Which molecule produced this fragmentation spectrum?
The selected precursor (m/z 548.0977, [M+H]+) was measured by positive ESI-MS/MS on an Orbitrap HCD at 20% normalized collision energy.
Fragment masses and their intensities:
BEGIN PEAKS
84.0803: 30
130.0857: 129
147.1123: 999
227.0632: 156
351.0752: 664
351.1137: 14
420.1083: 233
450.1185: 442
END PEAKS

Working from [M+H]+: M = 548.0977 - 1.0073 = 547.0904 Da.
Elemental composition C23H20F2N5O5PS (+2.5 ppm, RDBE 16), picked from 328 formulas within 5 ppm.
Observed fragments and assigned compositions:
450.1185 C23H18F2N5OS+, loss of phosphoric acid (H3O4P)
420.1083 C22H16F2N5S+, loss of CH5O5P
Cleavage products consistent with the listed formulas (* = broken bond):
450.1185 *COC(Cn1cncn1)(c1ccc(F)cc1F)C(C)c1nc(-c2ccc(C#N)cc2)cs1
420.1083 *C(Cn1cncn1)(c1ccc(F)cc1F)C(C)c1nc(-c2ccc(C#N)cc2)cs1
Class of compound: Phenylpropanes
Answer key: Fosravuconazole (C23H20F2N5O5PS); SMILES CC(c1nc(-c2ccc(C#N)cc2)cs1)C(Cn1cncn1)(OCOP(=O)(O)O)c1ccc(F)cc1F
